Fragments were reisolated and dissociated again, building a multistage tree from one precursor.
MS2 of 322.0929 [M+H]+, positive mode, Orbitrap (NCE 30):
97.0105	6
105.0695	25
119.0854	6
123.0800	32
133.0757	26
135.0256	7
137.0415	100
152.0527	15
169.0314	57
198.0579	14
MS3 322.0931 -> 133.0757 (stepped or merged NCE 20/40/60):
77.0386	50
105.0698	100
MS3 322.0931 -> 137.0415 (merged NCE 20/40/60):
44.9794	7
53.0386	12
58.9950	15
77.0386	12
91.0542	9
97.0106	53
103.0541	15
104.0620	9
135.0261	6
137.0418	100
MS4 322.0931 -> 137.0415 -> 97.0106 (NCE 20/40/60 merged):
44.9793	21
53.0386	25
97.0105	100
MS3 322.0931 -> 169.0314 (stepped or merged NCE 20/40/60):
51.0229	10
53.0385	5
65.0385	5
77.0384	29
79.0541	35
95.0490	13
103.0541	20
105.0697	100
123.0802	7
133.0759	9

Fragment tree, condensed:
C16H20NO2S2+ -(C8H11NO2S)-> C8H9S+ -(C3H4)-> C5H5S+
C16H20NO2S2+ -(C8H11NS)-> C8H9O2S+
FORMULA	C16H19NO2S2
SMILES	Cc1ccc(C)c(S(=O)(=O)N2CCC(c3cccs3)C2)c1
